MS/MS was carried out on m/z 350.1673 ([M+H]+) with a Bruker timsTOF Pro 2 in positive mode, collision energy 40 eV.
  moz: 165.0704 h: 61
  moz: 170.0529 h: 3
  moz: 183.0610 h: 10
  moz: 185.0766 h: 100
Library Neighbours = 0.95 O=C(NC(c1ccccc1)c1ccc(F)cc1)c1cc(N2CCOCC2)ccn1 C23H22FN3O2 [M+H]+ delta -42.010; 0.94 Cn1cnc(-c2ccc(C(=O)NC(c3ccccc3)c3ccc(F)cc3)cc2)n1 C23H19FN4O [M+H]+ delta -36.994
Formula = C21H20FN3O
Precursor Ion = C21H21FN3O+
Smiles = O=C(NC(c1ccccc1)c1ccc(F)cc1)C1CCCc2[nH]cnc21
